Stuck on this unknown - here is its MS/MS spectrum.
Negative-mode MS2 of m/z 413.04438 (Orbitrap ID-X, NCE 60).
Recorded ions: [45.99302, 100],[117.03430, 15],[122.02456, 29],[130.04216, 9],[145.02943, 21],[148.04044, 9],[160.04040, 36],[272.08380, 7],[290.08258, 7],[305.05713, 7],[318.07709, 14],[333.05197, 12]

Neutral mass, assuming [M-H]-: 413.04438 + 1.0073 = 414.0517 Da.
144 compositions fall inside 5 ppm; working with C19H14N2O7S (-1.2 ppm; RDBE 14).
Consistent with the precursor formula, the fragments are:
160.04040 C9H6NO2-, loss of C10H7NO5S
145.02943 C9H5O2-, loss of C10H8N2O5S
122.02456 C6H4NO2-, loss of C13H9NO5S
117.03430 C8H5O-, loss of C11H8N2O6S
45.99302 NO2-, loss of C19H13NO5S
Taken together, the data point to O=C1C(=Cc2ccc([N+](=O)[O-])cc2)CS(=O)(=O)CC1=Cc1ccc([N+](=O)[O-])cc1 (C19H14N2O7S).
